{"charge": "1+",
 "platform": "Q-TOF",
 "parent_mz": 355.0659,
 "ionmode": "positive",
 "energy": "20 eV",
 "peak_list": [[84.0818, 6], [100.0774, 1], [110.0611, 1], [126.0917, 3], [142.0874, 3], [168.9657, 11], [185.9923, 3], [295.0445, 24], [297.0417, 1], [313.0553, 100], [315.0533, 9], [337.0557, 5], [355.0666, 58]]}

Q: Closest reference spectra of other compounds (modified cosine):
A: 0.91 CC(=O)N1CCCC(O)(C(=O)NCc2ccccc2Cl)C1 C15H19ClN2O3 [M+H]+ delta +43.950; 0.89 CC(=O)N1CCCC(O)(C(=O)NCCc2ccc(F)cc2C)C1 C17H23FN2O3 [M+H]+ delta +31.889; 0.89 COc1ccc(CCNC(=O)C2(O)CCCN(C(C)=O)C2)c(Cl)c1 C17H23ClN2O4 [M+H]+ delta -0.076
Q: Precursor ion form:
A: [M+H]+
Q: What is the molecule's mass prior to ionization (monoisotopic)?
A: 354.0579
Q: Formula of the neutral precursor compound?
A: C15H19BrN2O3
Q: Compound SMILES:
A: C1CCN(C(C)=O)CC1(O)C(=O)NCc1ccccc1Br
